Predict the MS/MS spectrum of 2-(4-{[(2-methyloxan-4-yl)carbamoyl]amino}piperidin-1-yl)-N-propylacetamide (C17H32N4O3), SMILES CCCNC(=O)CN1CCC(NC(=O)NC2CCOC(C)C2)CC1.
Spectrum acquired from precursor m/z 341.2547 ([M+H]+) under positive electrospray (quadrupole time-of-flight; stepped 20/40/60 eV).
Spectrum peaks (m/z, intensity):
226.1558 (1000) "C11H20N3O2+"
139.0872 (664) "C7H11N2O+"
96.0810 (129) "C6H10N+"
70.0653 (75) "C4H8N+"
341.2548 (69) "C17H33N4O3+"
183.1496 (42) "C10H19N2O+"
200.1763 (33) "C10H22N3O+"
72.0808 (26) "C4H10N+"
113.1079 (24) "C6H13N2+"
Collision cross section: 193.4
